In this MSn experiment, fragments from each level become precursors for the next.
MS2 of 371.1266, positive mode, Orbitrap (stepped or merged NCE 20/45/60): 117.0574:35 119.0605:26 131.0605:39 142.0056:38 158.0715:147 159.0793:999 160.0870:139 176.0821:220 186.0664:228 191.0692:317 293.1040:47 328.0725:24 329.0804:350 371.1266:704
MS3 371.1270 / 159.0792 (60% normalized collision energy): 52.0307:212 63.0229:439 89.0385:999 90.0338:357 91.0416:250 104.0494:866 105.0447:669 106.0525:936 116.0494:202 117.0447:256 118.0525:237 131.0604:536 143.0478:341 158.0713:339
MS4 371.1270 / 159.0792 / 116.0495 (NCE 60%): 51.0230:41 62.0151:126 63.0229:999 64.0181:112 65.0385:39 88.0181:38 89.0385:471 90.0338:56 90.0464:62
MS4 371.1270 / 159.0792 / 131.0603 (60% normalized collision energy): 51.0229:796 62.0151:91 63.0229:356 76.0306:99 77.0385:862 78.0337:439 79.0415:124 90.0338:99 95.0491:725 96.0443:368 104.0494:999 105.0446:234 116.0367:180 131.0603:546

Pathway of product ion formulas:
C19H20ClN4O2+, minus C10H11ClNO2 gives C9H9N3+, minus CH3N2 gives C8H6N+
C19H20ClN4O2+, minus C10H11ClNO2 gives C9H9N3+, minus CH2N gives C8H7N2+
1. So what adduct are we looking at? [M+H]+
2. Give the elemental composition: C19H19ClN4O2
3. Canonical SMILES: CCCOc1ccc(NC(=O)c2cncc(-c3cnn(C)c3)c2)cc1Cl
4. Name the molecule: N-(3-chloro-4-propoxyphenyl)-5-(1-methyl-1H-pyrazol-4-yl)pyridine-3-carboxamide
